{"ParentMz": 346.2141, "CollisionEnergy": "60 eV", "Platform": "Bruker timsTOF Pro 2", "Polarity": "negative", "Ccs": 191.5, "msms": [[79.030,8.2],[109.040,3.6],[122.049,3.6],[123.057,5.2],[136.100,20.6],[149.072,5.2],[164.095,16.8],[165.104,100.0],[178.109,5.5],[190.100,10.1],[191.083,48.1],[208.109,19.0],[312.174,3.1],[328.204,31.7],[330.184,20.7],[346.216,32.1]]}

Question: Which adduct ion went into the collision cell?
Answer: [M-H]-
Question: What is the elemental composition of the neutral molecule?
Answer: C19H29N3O3
Question: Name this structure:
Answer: 5-(4a-hydroxy-decahydroisoquinoline-2-carbonyl)-2-tert-butyl-6-methyl-3,4-dihydropyrimidin-4-one
Question: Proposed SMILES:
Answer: c1(C)nc(C(C)(C)C)[nH]c(=O)c1C(=O)N1CCC2(O)CCCCC2C1
